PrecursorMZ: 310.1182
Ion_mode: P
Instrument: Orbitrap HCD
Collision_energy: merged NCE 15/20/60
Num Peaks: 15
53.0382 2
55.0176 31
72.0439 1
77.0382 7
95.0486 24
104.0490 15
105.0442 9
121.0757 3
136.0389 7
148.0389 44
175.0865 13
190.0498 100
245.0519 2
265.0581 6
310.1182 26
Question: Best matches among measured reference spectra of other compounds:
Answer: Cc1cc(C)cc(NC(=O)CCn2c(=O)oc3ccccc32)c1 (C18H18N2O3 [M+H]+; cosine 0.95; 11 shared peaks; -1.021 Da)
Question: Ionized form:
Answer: [M+H]+
Question: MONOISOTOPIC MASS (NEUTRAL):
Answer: 309.1113
Question: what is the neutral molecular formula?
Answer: C17H15N3O3
Question: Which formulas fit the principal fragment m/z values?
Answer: 190.0498 C10H8NO3+, 175.0865 C10H11N2O+, 148.0389 C8H6NO2+, 136.0389 C7H6NO2+, 121.0757 C7H9N2+, 104.0490 C7H6N+, 77.0382 C6H5+, 55.0176 C3H3O+
Question: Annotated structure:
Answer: O=C(CCn1c(=O)oc2ccccc21)NN=Cc1ccccc1
